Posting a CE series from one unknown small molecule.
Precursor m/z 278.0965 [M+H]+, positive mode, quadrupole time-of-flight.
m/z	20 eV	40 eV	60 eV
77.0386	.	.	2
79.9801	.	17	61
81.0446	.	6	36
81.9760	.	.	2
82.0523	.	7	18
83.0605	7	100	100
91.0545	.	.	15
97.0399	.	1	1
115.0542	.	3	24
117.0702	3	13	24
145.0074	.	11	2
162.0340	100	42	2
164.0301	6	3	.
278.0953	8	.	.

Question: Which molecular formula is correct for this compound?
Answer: C13H15N3O2S
Question: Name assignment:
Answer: N-(2,3-dihydro-1H-inden-1-yl)-1-methyl-1H-pyrazole-4-sulfonamide
Question: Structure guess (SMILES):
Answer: Cn1cc(S(=O)(=O)NC2CCc3ccccc32)cn1
